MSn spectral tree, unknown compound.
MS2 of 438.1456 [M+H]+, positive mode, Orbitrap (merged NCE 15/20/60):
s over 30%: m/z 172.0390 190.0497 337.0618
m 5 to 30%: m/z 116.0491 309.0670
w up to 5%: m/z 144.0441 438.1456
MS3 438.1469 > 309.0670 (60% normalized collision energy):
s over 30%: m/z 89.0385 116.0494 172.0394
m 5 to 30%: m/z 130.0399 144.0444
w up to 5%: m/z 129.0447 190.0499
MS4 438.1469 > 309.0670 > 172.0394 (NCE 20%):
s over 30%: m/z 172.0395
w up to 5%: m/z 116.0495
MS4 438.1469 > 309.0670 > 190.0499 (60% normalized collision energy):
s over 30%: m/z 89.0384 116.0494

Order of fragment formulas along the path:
C23H21FN3O5+ -(C6H11NO2)-> C17H10FN2O3+
Q: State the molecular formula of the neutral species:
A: C23H20FN3O5
Q: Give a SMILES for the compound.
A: O=C(Cn1c(=O)n(-c2ccc(F)cc2)c(=O)c2oc3ccccc3c21)NCC1CCCO1
